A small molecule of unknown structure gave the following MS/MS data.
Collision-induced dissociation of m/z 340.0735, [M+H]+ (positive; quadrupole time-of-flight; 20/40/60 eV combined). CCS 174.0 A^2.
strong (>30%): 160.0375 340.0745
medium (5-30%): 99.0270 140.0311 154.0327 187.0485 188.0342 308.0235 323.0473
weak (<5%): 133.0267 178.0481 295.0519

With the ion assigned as [M+H]+, the free molecule has mass 340.0735 - 1.0073 = 339.0662.
Formula: C15H12F3N3OS, +2.7 ppm, RDBE 10 (one of 99 candidates at 10 ppm).
Annotated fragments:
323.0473 C15H10F3N2OS+, loss of ammonia (H3N)
308.0235 C14H7F3N2OS+, loss of CH6N
160.0375 C7H5F3N+, loss of C8H8N2OS
140.0311 C7H4F2N+, loss of C8H9FN2OS
Fragmentation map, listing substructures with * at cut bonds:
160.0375 *Cc1ccc(C(F)(F)F)cn1
The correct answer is 6-ethyl-2-{[5-(trifluoromethyl)pyridin-2-yl]methyl}-3H,4H-thieno[2,3-d]pyrimidin-4-one, C15H12F3N3OS, SMILES CCc1cc2c(=O)[nH]c(Cc3ccc(C(F)(F)F)cn3)nc2s1.
